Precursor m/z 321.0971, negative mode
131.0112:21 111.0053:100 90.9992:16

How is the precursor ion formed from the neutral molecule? [M-H]-. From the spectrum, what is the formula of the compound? C15H13F3N4O. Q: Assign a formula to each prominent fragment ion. 131.0112 C6H2F3-; 111.0053 C6HF2-; 90.9992 C6F-. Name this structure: 2,3,4-trifluoro-N-[4-(pyrrolidin-1-yl)pyrimidin-5-yl]benzamide. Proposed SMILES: O=C(Nc1cncnc1N1CCCC1)c1ccc(F)c(F)c1F. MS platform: Bruker timsTOF Pro 2. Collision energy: 60 eV. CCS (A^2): 169.9.
